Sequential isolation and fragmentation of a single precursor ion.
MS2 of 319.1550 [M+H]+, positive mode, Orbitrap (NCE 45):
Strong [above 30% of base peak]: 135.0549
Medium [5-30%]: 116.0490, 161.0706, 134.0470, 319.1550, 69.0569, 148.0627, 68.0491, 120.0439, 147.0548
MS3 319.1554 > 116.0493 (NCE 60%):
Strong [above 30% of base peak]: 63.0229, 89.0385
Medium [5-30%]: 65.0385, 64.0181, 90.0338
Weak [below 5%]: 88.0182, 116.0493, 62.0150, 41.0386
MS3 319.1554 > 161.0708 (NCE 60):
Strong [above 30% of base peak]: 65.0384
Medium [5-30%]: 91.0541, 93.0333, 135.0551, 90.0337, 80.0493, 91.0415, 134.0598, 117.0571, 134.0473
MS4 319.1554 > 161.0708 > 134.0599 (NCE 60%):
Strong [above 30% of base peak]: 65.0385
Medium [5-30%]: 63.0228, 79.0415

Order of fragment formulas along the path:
C19H19N4O+ -(C11H13N3O)-> C8H6N+
C19H19N4O+ -(C10H10N2)-> C9H9N2O+ -(CHN)-> C8H8NO+
Q: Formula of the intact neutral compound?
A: C19H18N4O
Q: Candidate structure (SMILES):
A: c1ccc2oc(N3CCN(Cc4cccc(C#N)c4)CC3)nc2c1
